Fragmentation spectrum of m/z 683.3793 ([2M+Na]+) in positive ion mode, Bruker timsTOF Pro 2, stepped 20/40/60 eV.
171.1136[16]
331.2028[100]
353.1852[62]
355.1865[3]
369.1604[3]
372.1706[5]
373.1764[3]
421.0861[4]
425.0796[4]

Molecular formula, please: C19H26N2O3. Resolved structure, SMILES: Cc1cc(C)c(CC(=O)N2CCC(CN3CCOC3=O)C2)c(C)c1.
